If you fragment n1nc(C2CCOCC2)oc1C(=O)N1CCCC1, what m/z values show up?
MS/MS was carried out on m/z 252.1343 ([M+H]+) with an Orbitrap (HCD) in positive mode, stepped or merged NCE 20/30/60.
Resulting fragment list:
m/e	RA
55.0176	2
55.0540	56
56.0129	10
70.0648	2
98.0596	100
252.1341	67
